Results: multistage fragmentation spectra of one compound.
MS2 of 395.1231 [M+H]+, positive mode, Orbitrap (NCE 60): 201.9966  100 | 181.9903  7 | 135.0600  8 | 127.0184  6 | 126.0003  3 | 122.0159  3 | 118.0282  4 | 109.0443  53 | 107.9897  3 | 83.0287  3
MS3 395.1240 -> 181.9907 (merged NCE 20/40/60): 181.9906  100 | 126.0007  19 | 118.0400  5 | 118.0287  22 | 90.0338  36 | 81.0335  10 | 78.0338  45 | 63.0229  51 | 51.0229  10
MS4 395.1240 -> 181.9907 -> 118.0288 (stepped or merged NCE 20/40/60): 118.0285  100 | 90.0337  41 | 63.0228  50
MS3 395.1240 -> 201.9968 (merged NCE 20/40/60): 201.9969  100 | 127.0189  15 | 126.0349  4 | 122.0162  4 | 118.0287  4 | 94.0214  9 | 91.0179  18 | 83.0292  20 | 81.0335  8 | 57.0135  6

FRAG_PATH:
C19H21F2N2O3S+ -(C12H17F2N)-> C7H4NO3S+ -(O2S)-> C7H4NO+
C19H21F2N2O3S+ -(C12H16FN)-> C7H5FNO3S+
FORMULA: C19H20F2N2O3S
SMILES: NS(=O)(=O)c1cc(C(=O)N2CCCCC2Cc2ccc(F)cc2)ccc1F
